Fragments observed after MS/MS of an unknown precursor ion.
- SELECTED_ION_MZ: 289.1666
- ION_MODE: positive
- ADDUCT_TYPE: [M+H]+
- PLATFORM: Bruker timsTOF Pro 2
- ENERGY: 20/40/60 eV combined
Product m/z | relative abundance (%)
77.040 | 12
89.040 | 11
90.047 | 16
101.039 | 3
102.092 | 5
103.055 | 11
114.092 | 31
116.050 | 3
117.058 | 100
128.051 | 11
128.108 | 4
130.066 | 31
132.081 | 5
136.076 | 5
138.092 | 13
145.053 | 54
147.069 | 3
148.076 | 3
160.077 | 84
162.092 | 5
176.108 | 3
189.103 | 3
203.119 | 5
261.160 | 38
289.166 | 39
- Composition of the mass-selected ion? C15H21N4O2+
- Annotate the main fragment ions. 145.053 C7H5N4+, 114.092 C6H12NO+, 90.047 C7H6+, 89.040 C7H5+, 77.040 C6H5+
- Interpret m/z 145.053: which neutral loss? C8H16O2
- Telltale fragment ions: 77.040 = phenyl
- Based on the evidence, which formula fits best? C15H20N4O2
- Detected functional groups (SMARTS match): methoxy; tertiary amine; benzene ring; morpholine
- Compound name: (3R)-4-{[1-(3-methoxyphenyl)-1H-1,2,3-triazol-4-yl]methyl}-3-methylmorpholine
- Which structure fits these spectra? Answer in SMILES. COc1cccc(-n2cc(CN3CCOCC3C)nn2)c1
